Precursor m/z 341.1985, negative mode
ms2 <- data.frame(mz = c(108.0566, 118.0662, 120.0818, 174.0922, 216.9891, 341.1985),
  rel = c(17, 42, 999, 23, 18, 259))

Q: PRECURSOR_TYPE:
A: [M-H]-
Q: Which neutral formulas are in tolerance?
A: C19H26N4O2 (+0.6 ppm), C9H24F2N10O2 (+1.8 ppm), C19H34OS2 (+2.0 ppm), C16H30ClF3N2 (+2.4 ppm), C17H31N2O3P (-4.2 ppm); 18 CHNOPSFCl formulas within 5 ppm
Q: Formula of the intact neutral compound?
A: C19H26N4O2
Q: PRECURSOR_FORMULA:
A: C19H25N4O2-
Q: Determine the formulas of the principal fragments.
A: 120.0818 C8H10N-; 118.0662 C8H8N-
Q: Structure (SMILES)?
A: Cc1ccc(NC(=O)C(C)Nc2cnn(CC3CCCO3)c2)cc1C
Q: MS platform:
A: Orbitrap ID-X, MSn scans merged into one pseudo-MS2
Q: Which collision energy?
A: stepped or merged NCE 20/40/45/60
